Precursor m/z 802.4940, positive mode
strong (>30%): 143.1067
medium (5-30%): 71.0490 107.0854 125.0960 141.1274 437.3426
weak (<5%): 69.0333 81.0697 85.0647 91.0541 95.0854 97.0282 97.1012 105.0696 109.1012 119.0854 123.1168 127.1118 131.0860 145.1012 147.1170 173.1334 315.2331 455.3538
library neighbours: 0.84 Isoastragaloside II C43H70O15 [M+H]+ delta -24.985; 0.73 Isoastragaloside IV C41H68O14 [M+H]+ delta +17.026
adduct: [M+NH4]+
neutral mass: 784.4609
formula: C41H68O14
fragments: 455.3538 C30H47O3+; 437.3426 C30H45O2+; 143.1067 C8H15O2+; 141.1274 C9H17O+; 125.0960 C8H13O+; 107.0854 C8H11+; 71.0490 C4H7O+; 69.0333 C4H5O+
class: Lipids and lipid-like molecules > Steroids and steroid derivatives > Steroidal glycosides
groups: alcohol, glycoside, steroid-type tetracycle
name: Astragaloside III
smiles: C1C(O)C2C(C)(C)C(OC3OCC(O)C(O)C3OC3OC(CO)C(O)C(O)C3O)CCC23CC32CCC3(C)C(C4(C)CCC(C(C)(C)O)O4)C(O)CC3(C)C12
instrument: Orbitrap ID-X
collision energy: stepped or merged NCE 15/20/60
